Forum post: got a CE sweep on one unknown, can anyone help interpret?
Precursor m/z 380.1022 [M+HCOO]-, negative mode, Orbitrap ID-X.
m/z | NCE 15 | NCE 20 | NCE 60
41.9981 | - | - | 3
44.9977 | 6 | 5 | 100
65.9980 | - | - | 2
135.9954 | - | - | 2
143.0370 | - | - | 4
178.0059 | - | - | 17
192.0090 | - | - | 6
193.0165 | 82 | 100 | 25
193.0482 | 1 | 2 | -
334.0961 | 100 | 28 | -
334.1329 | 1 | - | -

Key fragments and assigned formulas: 334.0961 C16H17ClN3O3-; 193.0165 C9H6ClN2O-; 178.0059 C9H5ClNO-
What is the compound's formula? C16H18ClN3O3
2D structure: C1CC(NC(=O)Nc2cc(-c3cccc(Cl)c3)on2)CCC1O
